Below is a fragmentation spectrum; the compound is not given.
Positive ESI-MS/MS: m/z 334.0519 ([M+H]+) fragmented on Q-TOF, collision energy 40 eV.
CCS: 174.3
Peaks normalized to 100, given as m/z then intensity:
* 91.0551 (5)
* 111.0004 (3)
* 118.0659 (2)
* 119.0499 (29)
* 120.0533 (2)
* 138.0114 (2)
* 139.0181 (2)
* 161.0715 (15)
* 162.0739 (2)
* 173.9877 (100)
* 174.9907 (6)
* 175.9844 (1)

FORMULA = C16H13Cl2N3O
SMILES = Cc1ccccc1-c1nnc(CNc2cc(Cl)ccc2Cl)o1
NAME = 2,5-dichloro-N-{[5-(2-methylphenyl)-1,3,4-oxadiazol-2-yl]methyl}aniline
